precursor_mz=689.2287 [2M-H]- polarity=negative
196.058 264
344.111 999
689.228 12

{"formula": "C19H17F2NO3", "precursor_ion": "C38H33F4N2O6-", "fragments": "344.111 C19H16F2NO3-; 196.058 C10H8F2NO-", "smiles": "O=C(O)C(CNC(=O)C1CC1c1cccc(F)c1F)c1ccccc1", "instrument": "Bruker timsTOF Pro 2", "collision_energy": "20 eV", "ccs": "250.2"}
